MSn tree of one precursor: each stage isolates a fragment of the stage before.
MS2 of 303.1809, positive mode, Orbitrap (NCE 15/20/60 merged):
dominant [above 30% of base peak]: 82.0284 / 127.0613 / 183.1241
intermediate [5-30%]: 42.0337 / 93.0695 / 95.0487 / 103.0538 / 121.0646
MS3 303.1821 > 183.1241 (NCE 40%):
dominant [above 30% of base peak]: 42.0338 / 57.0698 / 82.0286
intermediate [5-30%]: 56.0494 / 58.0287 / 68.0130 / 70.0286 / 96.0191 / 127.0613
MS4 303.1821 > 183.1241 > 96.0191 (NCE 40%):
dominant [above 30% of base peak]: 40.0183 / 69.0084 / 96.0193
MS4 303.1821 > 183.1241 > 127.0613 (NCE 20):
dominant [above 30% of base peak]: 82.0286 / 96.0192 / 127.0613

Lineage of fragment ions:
C16H23N4O2+ -(C8H8O)-> C8H15N4O+ -(C5H13N)-> C3H2N3O+
C16H23N4O2+ -(C8H8O)-> C8H15N4O+ -(C4H8)-> C4H7N4O+
Adduct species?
[M+H]+
Which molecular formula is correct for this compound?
C16H22N4O2
Compound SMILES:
CC(c1cccc(O)c1)N(C)C(=O)c1cn(C(C)(C)C)nn1
